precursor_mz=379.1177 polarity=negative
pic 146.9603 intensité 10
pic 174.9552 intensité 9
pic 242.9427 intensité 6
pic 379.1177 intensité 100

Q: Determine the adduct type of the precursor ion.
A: [M+Cl]-
Q: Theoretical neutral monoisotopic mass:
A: 344.1485
Q: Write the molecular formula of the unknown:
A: C17H20N4O4
Q: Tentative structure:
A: Cc1noc(C2(NC(=O)Nc3ccc4c(c3)OCO4)CCCCC2)n1
Q: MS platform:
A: Orbitrap ID-X
Q: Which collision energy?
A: merged NCE 15/20/60
